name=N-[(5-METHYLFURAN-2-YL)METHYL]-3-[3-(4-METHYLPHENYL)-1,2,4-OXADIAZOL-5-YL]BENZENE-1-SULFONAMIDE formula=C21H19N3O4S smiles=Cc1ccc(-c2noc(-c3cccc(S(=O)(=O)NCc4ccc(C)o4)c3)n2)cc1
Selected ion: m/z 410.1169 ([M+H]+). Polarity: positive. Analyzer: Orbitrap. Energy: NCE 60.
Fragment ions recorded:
75.0220/56 [C6H3+]|79.0202/64|80.0486/146 [C5H6N+]|81.0325/82 [C5H5O+]|95.0481/309 [C6H7O+]|104.0246/91|105.0324/82|108.0433/583 [C6H6NO+]|109.0271/120|109.0436/798|110.0470/294|165.0683/58|174.0201/99|184.0045/1000
